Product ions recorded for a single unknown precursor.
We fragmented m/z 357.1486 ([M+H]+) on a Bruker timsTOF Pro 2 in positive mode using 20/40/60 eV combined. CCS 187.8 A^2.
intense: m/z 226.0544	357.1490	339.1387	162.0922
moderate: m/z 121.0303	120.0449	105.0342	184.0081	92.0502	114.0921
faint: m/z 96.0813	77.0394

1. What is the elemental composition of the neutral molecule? C16H24N2O5S
2. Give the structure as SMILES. CC(C)NS(=O)(=O)c1ccc(C(=O)N2CCC(CO)C(O)C2)cc1
